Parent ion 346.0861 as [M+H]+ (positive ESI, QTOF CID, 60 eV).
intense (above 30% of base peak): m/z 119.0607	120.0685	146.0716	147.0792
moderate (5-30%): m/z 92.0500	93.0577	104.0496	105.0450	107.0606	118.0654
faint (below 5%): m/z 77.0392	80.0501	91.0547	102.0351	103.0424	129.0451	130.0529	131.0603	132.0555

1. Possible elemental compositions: C16H15N3O4S (+1.4 ppm), C13H16FN3O5S (-1.9 ppm), C18H17Cl2N3 (-3.3 ppm), C16H18ClF2NOS (+6.5 ppm), C13H11N7O5 (-9.7 ppm); 90 CHNOPSFCl formulas within 10 ppm
2. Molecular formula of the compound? C16H15N3O4S
3. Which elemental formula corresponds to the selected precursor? C16H16N3O4S+
4. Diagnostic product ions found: 91.0547 = benzyl/tropylium; 77.0392 = phenyl
5. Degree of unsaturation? 11
6. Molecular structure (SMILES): Cc1cc(NS(=O)(=O)c2ccc(CC(=O)O)cc2)cc2[nH]ncc12
